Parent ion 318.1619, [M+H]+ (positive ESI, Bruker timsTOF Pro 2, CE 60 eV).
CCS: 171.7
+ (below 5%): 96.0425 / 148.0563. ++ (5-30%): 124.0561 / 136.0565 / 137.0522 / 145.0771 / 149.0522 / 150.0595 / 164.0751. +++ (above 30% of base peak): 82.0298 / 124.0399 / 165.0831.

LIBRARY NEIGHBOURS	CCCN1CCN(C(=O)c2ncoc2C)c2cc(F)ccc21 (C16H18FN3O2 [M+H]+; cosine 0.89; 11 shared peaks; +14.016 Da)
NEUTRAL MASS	317.1540
FORMULA	C17H20FN3O2
FRAGMENTS	165.0831 C9H10FN2+, 164.0751 C9H9FN2+, 150.0595 C8H7FN2+, 124.0561 C7H7FN+, 124.0399 C6H6NO2+
SMILES	C(C)CN1CCN(C(=O)c2nc(C)oc2C)c2cc(F)ccc21
